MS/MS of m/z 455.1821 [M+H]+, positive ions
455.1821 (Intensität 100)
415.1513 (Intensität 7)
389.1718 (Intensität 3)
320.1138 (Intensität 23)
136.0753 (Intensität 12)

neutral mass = 454.1753
candidate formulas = C25H22N6O3 (-1.1 ppm), C17H24ClFN10O2 (-1.8 ppm), C18H28ClN8O2P (-2.9 ppm), C14H24F6N6O4 (-3.3 ppm), C30H27FOS (-4.1 ppm); 121 CHNOPSFCl formulas within 5 ppm
formula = C25H22N6O3
fragments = 415.1513 C22H19N6O3+; 320.1138 C17H14N5O2+; 136.0753 C8H10NO+
smiles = O(c1ccccc1)c1ccc(-n2c(=O)n(C3CCN(C(=O)C#CC)C3)c3ncnc(N)c32)cc1
name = Tirabrutinib
instrument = Orbitrap ID-X
collision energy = NCE 20
